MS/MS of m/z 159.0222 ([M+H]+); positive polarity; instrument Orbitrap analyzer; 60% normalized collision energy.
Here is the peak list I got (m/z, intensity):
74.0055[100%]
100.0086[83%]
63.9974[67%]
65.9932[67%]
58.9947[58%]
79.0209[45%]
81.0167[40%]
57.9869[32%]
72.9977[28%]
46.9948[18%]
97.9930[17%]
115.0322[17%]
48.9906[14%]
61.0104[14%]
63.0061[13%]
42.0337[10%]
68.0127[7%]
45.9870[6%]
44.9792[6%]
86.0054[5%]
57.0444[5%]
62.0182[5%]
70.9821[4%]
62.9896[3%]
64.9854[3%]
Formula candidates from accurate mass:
C5H6N2O2S (-0.5 ppm), C4H8ClFO3 (+2.0 ppm), C3H8FO4P (+3.2 ppm)
Write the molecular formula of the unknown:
C5H6N2O2S
Assign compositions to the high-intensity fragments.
115.0322 C4H7N2S+, 100.0086 C3H4N2S+, 97.9930 C3H2N2S+
Substructures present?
carboxylic acid, thiazole
Which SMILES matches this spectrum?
CNc1ncc(C(=O)O)s1
